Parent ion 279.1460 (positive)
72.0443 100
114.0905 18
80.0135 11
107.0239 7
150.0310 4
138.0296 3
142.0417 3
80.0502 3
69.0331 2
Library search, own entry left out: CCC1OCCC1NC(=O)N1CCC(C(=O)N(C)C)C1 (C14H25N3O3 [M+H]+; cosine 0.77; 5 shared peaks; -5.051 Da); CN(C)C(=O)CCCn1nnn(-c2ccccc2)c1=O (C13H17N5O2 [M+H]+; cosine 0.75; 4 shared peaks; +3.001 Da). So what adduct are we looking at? [M+H]+. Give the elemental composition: C13H18N4O3. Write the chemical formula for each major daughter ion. 114.0905 C6H12NO+, 107.0239 C5H3N2O+, 72.0443 C3H6NO+. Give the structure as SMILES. CCn1cc(C#N)c(=O)n(CCCC(=O)N(C)C)c1=O. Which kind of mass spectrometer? Bruker timsTOF Pro 2. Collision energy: 60 eV. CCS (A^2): 166.2.
